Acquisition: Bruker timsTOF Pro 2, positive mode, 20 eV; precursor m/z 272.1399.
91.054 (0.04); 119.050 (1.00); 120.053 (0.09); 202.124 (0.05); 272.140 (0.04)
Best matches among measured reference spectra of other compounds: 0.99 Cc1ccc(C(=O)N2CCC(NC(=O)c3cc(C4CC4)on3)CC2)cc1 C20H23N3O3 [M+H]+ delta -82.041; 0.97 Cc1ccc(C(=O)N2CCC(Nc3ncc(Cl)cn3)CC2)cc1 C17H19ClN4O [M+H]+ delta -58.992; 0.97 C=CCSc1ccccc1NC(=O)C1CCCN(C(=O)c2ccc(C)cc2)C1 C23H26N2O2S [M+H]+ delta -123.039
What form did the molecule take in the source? [M+H]+
Identify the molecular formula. C15H17N3O2
Substance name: 1-(4-methylbenzoyl)-2-(1,2,4-oxadiazol-3-yl)piperidine
Predicted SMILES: Cc1ccc(C(=O)N2CCCCC2c2ncon2)cc1
